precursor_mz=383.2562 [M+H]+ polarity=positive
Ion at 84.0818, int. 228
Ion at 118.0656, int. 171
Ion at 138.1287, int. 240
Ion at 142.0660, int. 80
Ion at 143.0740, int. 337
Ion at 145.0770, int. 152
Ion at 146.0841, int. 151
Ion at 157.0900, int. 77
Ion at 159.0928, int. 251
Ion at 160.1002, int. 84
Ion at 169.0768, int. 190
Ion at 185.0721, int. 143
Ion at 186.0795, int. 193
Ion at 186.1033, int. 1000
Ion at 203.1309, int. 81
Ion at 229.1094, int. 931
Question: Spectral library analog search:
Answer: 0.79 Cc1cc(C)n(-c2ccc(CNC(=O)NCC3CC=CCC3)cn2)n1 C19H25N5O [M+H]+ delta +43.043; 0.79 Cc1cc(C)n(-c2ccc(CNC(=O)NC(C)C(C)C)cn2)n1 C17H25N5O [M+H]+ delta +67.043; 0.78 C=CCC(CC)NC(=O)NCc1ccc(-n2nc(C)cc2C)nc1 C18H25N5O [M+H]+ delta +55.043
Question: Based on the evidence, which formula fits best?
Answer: C21H30N6O
Question: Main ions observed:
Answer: 229.1094 C12H13N4O+, 203.1309 C11H15N4+, 186.1033 C11H12N3+, 185.0721 C11H9N2O+, 169.0768 C11H9N2+, 146.0841 C9H10N2+, 138.1287 C9H16N+, 84.0818 C5H10N+
Question: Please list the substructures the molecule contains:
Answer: tertiary amine, urea, pyridine, piperidine, pyrazole
Question: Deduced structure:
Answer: Cc1cc(C)nn1-c1ccc(CNC(=O)NC2CCN(CC3CC3)CC2)cn1
Question: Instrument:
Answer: Bruker timsTOF Pro 2
Question: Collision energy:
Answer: 60 eV
Question: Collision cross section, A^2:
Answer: 192.6
